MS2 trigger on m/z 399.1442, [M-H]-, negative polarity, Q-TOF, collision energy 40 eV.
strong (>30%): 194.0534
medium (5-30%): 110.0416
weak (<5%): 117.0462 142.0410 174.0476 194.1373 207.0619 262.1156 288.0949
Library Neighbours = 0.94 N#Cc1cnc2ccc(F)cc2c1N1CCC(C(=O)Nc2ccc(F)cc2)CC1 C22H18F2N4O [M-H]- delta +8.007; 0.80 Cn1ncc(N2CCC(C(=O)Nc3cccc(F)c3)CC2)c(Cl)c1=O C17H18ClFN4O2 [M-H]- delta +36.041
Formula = C21H19F3N4O
Smiles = O=C(Nc1ccc(F)cc1)C1CCN(c2nc(C(F)F)nc3ccccc23)CC1
Name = 1-[2-(difluoromethyl)quinazolin-4-yl]-N-(4-fluorophenyl)piperidine-4-carboxamide
